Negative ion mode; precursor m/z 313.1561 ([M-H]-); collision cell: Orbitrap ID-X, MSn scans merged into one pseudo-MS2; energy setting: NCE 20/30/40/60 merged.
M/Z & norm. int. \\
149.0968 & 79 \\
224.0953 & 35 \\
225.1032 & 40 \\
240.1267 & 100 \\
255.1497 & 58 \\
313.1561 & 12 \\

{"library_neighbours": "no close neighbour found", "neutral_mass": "314.1630", "formula": "C18H22N2O3", "name": "2-(4-tert-butylphenoxy)-N-(6-methoxypyridin-3-yl)acetamide", "smiles": "COc1ccc(NC(=O)COc2ccc(C(C)(C)C)cc2)cn1"}
